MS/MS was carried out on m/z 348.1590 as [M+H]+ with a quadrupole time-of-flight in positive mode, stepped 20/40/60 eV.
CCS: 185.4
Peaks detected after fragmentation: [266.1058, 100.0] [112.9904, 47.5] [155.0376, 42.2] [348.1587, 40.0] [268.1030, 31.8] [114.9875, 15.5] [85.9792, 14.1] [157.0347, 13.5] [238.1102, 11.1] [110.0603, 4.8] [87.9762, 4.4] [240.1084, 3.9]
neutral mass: 347.1513
formula: C17H22ClN5O
groups: amide, pyrrolidine, pyrazole, pyrimidine, aryl chloride
smiles: Cc1cnn(CC2CCCN2C(=O)c2nc(C(C)C)ncc2Cl)c1
